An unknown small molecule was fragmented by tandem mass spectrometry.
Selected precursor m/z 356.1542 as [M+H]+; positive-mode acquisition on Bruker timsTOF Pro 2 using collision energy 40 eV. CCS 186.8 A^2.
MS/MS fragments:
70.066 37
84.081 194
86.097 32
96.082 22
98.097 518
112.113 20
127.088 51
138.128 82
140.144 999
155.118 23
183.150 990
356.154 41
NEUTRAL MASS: 355.1463
PRECURSOR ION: C17H24ClFN3O2+
FRAGMENTS: 183.150 C10H19N2O+, 140.144 C9H18N+, 138.128 C9H16N+, 98.097 C6H12N+, 84.081 C5H10N+
DIAGNOSTIC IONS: 84.081 = tetrahydropyridinium (piperidine type)
FORMULA: C17H23ClFN3O2
RDBE: 7
GROUPS: amide; tertiary amine; benzene ring; piperidine; aryl fluoride; aryl chloride
SMILES: CCCCN1CCC(NC(=O)C(=O)Nc2ccc(F)cc2Cl)CC1
